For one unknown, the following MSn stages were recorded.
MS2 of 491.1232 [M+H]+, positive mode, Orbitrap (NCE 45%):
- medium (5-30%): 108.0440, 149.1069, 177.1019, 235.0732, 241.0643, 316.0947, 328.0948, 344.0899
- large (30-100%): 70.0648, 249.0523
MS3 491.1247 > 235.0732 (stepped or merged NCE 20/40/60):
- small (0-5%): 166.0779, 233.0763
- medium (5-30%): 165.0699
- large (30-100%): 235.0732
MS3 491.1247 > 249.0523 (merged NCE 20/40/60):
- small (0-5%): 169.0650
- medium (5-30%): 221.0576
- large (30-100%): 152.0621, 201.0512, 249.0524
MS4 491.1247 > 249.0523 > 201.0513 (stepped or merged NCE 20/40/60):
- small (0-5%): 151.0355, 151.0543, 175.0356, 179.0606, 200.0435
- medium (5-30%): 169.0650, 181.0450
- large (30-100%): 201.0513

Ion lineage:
C24H22F3N2O4S+ -(C10H12N2O4S)-> C14H10F3+
C24H22F3N2O4S+ -(C10H14N2O3S)-> C14H8F3O+ -(CHFO)-> C13H7F2+
Formula	C24H21F3N2O4S
Smiles	c1ccc(C(F)(F)F)cc1-c1ccc(C(=O)Cn2cc(S(=O)(=O)N3CCCC3)ccc2=O)cc1
Name	TBOPP
